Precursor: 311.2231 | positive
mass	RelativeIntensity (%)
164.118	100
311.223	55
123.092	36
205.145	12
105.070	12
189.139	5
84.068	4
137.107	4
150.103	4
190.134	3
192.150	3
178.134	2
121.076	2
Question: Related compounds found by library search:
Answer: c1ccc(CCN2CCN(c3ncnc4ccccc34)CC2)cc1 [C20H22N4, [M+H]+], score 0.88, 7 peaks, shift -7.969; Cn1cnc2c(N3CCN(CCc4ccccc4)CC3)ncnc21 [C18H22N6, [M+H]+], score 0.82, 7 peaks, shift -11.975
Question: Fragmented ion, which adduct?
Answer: [M+H]+
Question: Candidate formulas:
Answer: C19H26N4 (+0.2 ppm), C15H31FO5 (+0.9 ppm), C9H24F2N10 (+1.5 ppm), C16H27FN4O (-3.4 ppm), C18H30O4 (+4.6 ppm); 6 CHNOPSFCl formulas within 5 ppm
Question: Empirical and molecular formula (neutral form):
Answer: C19H26N4
Question: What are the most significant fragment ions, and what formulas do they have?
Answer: 205.145 C11H17N4+, 189.139 C12H17N2+, 164.118 C9H14N3+, 123.092 C7H11N2+, 105.070 C8H9+
Question: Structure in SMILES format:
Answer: Cc1nc(C)c(C)c(N2CCN(CCc3ccccc3)CC2)n1
Question: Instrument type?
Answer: Orbitrap ID-X
Question: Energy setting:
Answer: 45% (normalized)
